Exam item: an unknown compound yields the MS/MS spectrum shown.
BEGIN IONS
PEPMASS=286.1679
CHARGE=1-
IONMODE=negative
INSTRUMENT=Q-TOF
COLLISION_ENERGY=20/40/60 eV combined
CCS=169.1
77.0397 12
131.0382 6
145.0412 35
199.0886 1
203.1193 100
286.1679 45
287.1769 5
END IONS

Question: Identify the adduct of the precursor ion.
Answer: [M-H]-
Question: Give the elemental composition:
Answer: C15H21N5O
Question: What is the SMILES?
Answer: CCC(C)NC(=O)c1ccccc1NCc1nncn1C
